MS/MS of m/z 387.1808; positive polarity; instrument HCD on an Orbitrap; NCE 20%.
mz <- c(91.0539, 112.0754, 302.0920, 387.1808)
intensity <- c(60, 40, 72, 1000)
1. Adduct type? [M+H]+
2. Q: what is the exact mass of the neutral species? 386.1743
3. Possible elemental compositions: C14H28ClFN4O5 (+0.8 ppm), C15H32ClFN4S2 (-1.5 ppm), C23H22N4O2 (-1.9 ppm), C10H27ClN10O2S (+2.0 ppm), C15H29ClF2N4OS (+4.3 ppm); 49 CHNOPSFCl formulas within 5 ppm
4. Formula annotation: C23H22N4O2
5. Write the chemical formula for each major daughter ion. 302.0920 C18H12N3O2+, 112.0754 C6H10NO+, 91.0539 C7H7+
6. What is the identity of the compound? 5-BENZYL-7-(PIPERIDINE-1-CARBONYL)-4H,5H-PYRAZOLO[1,5-A]QUINOXALIN-4-ONE
7. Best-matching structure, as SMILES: O=C(c1ccc2c(c1)n(Cc1ccccc1)c(=O)c1ccnn12)N1CCCCC1
